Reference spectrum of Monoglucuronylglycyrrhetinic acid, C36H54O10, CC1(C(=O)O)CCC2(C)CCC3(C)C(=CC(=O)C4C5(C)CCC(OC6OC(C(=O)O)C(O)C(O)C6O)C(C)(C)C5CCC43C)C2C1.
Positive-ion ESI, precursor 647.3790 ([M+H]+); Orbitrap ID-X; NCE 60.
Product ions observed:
peak_list = [
    (95.0850,1.00),
    (107.0851,0.83),
    (121.1007,0.78),
    (119.0851,0.58),
    (81.0694,0.52),
    (93.0694,0.44),
    (135.1164,0.43),
    (109.1007,0.42),
    (133.1006,0.41),
    (175.1477,0.40),
    (173.1320,0.39),
    (105.0694,0.39),
    (149.1319,0.38),
    (189.1633,0.37),
    (85.0279,0.32),
    (147.1163,0.30)
]
